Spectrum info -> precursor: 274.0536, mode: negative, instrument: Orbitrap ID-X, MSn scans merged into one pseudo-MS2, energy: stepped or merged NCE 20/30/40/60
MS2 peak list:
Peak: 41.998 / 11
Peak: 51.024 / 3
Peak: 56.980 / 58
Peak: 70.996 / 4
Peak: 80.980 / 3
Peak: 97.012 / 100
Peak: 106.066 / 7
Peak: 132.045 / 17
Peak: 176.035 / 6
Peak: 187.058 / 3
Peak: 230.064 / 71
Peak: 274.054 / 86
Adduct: [M-H]-
Formula: C14H13NO3S
Smiles: Cc1cc(NC(=O)c2cscc2C)ccc1C(=O)O
